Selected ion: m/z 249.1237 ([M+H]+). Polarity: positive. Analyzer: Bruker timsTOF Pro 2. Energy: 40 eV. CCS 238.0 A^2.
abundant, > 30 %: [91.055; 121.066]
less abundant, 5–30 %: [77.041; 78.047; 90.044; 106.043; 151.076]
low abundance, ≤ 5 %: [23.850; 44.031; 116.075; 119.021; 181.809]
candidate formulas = C13H16N2O3 (+1.3 ppm), C8H17ClN6O (+4.8 ppm), C11H21O4P (-5.3 ppm), C7H17N6O2P (+5.5 ppm), C12H21ClO3 (-6.0 ppm); 11 CHNOPSFCl formulas within 10 ppm
formula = C13H16N2O3
precursor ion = C13H17N2O3+
diagnostic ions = 91.055 = benzyl/tropylium, 77.041 = phenyl
smiles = COc1ccc(OC)c(CNc2cc(C)on2)c1
name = N-[(2,5-dimethoxyphenyl)methyl]-5-methyl-1,2-oxazol-3-amine
